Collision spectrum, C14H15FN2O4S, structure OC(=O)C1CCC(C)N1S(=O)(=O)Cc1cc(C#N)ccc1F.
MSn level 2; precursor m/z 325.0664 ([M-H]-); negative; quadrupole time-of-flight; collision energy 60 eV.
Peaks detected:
88.019; 0.04
102.035; 0.05 C7H4N-
114.035; 0.85 C8H4N-
116.015; 0.14
118.029; 0.03
128.072; 0.35 C6H10NO2-
131.038; 0.09
131.991; 0.02 C7H2NS-
134.041; 1.00 C8H5FN-
135.052; 0.02
142.030; 0.04
191.061; 0.16
